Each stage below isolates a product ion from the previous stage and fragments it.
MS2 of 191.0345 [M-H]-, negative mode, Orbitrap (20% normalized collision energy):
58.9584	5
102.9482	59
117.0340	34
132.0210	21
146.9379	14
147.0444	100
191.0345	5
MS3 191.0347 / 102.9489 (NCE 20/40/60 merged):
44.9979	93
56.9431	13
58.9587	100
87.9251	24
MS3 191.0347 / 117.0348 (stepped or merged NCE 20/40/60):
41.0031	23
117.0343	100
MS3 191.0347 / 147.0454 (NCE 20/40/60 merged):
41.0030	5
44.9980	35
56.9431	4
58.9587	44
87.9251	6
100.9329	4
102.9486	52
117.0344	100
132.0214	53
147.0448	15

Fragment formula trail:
C10H7O4-, minus C2H2O3 gives C8H5O-
C10H7O4-, minus CO2 gives C9H7O2-
1. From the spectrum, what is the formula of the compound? C10H8O4
2. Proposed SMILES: COc1c(C(=O)O)oc2ccccc12
